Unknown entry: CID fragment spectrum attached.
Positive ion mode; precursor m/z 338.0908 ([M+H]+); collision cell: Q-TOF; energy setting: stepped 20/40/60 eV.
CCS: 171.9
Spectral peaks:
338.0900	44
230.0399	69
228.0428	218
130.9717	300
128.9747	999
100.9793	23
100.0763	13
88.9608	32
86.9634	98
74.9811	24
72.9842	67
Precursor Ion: C15H17ClN3O4+
Fragments: 228.0428 C10H11ClNO3+, 128.9747 C5H2ClO2+, 72.9842 C3H2Cl+
Formula: C15H16ClN3O4
Rdbe: 9
Groups: amide, morpholine, furan, aryl chloride
Smiles: CC1OCCN(C(=O)c2ccoc2Cl)C1c1nc(C2CC2)no1
